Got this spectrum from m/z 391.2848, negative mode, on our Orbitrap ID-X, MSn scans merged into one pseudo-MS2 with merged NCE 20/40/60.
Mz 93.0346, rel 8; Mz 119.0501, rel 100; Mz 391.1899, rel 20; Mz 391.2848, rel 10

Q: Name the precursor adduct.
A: [M-H]-
Q: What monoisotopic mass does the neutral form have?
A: 392.2927
Q: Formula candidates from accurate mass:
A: C19H41ClN4O2 (+0.7 ppm), C18H41N4O3P (+1.1 ppm), C24H40O4 (-1.5 ppm), C17H37FN6O3 (+2.4 ppm); 11 CHNOPSFCl formulas within 5 ppm
Q: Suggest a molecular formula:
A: C24H40O4
Q: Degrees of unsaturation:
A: 5
Q: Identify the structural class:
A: Bile acids, alcohols and derivatives
Q: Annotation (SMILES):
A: CC(CCC(=O)O)C1CCC2C3C(O)CC4CC(O)CCC4(C)C3CCC12C
Q: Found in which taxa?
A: Homo sapiens
